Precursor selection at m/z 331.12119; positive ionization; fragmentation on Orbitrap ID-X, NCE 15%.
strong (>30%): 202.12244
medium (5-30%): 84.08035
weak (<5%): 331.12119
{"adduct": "[M+H]+", "formula": "C18H19ClN2O2", "fragments": "202.12244 C13H16NO+; 84.08035 C5H10N+", "diagnostic_ions": "84.08035 = tetrahydropyridinium (piperidine type)", "smiles": "O=C(Cc1ccccc1)N1CCCC(Oc2ccncc2Cl)C1"}
